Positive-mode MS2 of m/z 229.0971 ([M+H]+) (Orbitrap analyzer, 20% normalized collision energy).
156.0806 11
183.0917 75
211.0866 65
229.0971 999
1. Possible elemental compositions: C13H12N2O2 (-0.2 ppm), C5H14ClFN6O (-1.5 ppm), C6H12N8S (-3.2 ppm), C8H15F3N2S (-4.3 ppm), C7H18Cl2N4 (-4.5 ppm); 7 CHNOPSFCl formulas within 5 ppm
2. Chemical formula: C13H12N2O2
3. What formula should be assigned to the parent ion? C13H13N2O2+
4. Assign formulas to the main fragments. 211.0866 C13H11N2O+; 183.0917 C12H11N2+
5. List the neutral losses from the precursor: H2O (water) to 211.0866; CH2O2 (formic acid (or H2O + CO)) to 183.0917
6. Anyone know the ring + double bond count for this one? 9
7. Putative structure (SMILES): C1(c2cnn(-c3ccccc3)c2)CC1C(=O)O
